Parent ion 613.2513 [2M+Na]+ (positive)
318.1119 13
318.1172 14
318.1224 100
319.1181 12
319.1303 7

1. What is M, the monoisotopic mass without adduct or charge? 295.1321
2. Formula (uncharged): C17H17N3O2
3. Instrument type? Bruker timsTOF Pro 2
4. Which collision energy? 40 eV
5. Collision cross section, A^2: 244.0
